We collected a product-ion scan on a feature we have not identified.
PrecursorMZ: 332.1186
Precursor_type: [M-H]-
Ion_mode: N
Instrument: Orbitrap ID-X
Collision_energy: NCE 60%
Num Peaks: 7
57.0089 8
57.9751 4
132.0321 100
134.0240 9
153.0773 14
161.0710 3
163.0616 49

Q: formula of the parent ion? C15H18N5O2S-
If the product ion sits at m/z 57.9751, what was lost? C14H18N4O2
Anyone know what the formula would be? C15H19N5O2S
Structure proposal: CCOc1ccc(NC(=S)NNC(=O)c2cc(C)n(C)n2)cc1
